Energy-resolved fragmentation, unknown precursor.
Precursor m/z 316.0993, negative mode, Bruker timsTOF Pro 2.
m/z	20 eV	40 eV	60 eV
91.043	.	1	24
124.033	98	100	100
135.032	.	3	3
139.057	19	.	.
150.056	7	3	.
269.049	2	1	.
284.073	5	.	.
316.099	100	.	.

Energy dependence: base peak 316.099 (C17H15FNO4-) at low CE -> 124.033 (C7H5FO-) at high CE.
Which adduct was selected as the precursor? [M-H]-. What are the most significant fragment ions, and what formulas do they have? 139.057 C8H8FO-, 124.033 C7H5FO-, 91.043 C6H5N-. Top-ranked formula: C17H16FNO4. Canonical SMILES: COC(=O)c1ccc(NC(=O)Cc2ccc(OC)c(F)c2)cc1.
